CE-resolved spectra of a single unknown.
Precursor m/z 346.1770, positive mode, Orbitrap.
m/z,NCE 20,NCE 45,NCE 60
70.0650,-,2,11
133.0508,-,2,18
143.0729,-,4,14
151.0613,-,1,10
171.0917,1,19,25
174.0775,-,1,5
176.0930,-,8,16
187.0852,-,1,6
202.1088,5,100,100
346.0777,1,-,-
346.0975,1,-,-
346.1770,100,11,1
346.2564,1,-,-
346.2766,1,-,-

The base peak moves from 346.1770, C19H20N7+, at the lowest energy to 202.1088, C10H12N5+, at the highest.
ADDUCT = [M+H]+
FRAGMENTS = 202.1088 C10H12N5+; 176.0930 C8H10N5+; 171.0917 C11H11N2+; 133.0508 C6H5N4+; 70.0650 C4H8N+
FORMULA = C19H19N7
SMILES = Cn1cnc2ncnc(N3CCN(c4ccnc5ccccc45)CC3)c21
NAME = 4-[4-(7-methyl-7H-purin-6-yl)piperazin-1-yl]quinoline
